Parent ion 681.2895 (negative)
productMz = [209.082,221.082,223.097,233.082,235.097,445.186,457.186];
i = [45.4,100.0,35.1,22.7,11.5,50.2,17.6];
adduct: [M-H]-
formula: C37H46O12
precursor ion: C37H45O12-
smiles: CCCC(=O)c1c(O)c(Cc2c(O)c(Cc3c(O)c(C)c(OC)c(C(=O)CCC)c3O)c(O)c(C(=O)C(C)CC)c2O)c(O)c(C)c1OC
name: Agrimol B
instrument: Orbitrap ID-X
collision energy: NCE 30
